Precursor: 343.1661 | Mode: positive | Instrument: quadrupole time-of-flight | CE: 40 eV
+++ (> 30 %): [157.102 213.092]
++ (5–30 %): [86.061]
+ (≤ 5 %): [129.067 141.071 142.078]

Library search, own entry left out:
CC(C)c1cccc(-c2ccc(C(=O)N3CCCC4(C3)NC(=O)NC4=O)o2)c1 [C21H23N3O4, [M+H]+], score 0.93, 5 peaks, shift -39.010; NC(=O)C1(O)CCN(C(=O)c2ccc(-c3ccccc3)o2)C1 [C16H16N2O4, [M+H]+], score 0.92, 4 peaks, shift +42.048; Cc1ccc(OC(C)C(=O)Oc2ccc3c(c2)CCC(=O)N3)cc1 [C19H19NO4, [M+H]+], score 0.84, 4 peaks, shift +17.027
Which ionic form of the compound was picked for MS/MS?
[M+H]+
Write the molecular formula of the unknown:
C19H22N2O4
Number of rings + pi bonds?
10
Structure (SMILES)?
CC(C)c1cccc(-c2ccc(C(=O)N3CCOC(C(N)=O)C3)o2)c1
